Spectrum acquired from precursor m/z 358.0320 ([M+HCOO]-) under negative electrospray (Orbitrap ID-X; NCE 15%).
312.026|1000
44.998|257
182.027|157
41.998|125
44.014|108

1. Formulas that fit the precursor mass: C20H5F2NO (-0.4 ppm), C14H13ClFNO2S (-0.5 ppm), C9H10F3N3O4S (-2.0 ppm); 39 CHNOPSFCl formulas within 5 ppm
2. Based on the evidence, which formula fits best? C14H13ClFNO2S
3. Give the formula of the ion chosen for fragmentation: C15H14ClFNO4S-
4. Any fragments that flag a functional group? 41.998 = cyanate
5. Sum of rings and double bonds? 8
6. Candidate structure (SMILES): c1(Cl)cccc(F)c1C(=O)NCCC(O)c1cccs1
